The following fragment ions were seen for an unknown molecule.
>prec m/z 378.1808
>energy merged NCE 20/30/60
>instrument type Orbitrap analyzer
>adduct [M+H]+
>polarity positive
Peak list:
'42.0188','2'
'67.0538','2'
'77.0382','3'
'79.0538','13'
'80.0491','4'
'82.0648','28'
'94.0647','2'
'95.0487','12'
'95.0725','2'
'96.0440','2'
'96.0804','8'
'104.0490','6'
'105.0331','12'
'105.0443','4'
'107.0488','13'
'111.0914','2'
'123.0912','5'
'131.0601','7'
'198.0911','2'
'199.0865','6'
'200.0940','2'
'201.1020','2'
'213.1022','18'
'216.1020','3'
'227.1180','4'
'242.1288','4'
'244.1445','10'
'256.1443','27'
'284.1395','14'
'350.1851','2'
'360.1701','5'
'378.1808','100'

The [M+H]+ assignment implies a neutral mass of 378.1808 - 1.0073 = 377.1735 Da.
Only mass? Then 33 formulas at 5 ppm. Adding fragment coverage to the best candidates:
C22H23N3O3 -1.1 ppm, 99%
C17H24ClN7O +1.2 ppm, 99%
C16H24N7O2P +1.6 ppm, 99%
Equal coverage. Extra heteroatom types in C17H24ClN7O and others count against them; C22H23N3O3 stands (-1.1 ppm, RDBE 13).
Fragment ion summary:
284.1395 C16H18N3O2+, loss of C6H6O
256.1443 C15H18N3O+, loss of C7H6O2
213.1022 C13H13N2O+, loss of C9H11NO2
107.0488 C7H7O+, loss of C15H17N3O2
82.0648 C5H8N+, loss of C17H16N2O3
Fragment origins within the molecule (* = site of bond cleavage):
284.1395 *CC(=O)N1CCC(Cc2nnc(-c3ccccc3)o2)CC1
107.0488 *COc1ccccc1
82.0648 *C1CCN(*)CC1
On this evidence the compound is 2-PHENOXY-1-{4-[(5-PHENYL-1,3,4-OXADIAZOL-2-YL)METHYL]PIPERIDIN-1-YL}ETHAN-1-ONE (C22H23N3O3), SMILES O=C(COc1ccccc1)N1CCC(Cc2nnc(-c3ccccc3)o2)CC1.
